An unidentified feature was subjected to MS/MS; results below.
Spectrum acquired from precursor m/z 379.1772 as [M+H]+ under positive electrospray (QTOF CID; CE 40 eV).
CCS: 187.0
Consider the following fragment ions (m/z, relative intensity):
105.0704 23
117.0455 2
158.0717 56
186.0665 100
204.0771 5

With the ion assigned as [M+H]+, the free molecule has mass 379.1772 - 1.0073 = 378.1699.
We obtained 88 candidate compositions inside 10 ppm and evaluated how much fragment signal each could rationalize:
C14H22N10OS +0.1 ppm, 100%
C18H23FN4O4 -1.1 ppm, 100%
C21H22N4O3 +1.9 ppm, 100%
C19H27N2O4P -2.4 ppm, 100%
C20H27ClN2O3 -2.9 ppm, 100%
Equal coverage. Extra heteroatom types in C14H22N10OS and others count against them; C21H22N4O3 stands (+1.9 ppm, RDBE 13).
Fragments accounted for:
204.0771 C10H10N3O2+, loss of C11H13NO
186.0665 C10H8N3O+, loss of C11H15NO2
158.0717 C9H8N3+, loss of C12H15NO3
105.0704 C8H9+, loss of C13H14N4O3
Best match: Cc1nc(-c2cccc(C(=O)OC(C)C(=O)NC(C)c3ccccc3)c2)n[nH]1 [C21H22N4O3]
